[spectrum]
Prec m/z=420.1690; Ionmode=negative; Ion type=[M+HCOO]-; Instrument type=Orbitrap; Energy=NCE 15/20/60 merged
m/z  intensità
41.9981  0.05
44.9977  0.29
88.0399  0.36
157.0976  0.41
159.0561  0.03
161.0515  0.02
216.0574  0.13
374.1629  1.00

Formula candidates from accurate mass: C18H22FN5O3 (+0.3 ppm), C15H26ClF4N3O (+2.0 ppm), C13H23ClFN9O (+2.6 ppm); 35 CHNOPSFCl formulas within 5 ppm. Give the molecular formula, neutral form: C18H22FN5O3. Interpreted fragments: 374.1629 C18H21FN5O3-, 216.0574 C11H7FN3O-, 159.0561 C9H7N2O-, 157.0976 C7H13N2O2-, 88.0399 C3H6NO2-, 41.9981 CNO-. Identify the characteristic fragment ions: 41.9981 = cyanate. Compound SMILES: COCC(=O)N1CCN(C(=O)NCc2ccc(-n3ccnc3)c(F)c2)CC1.
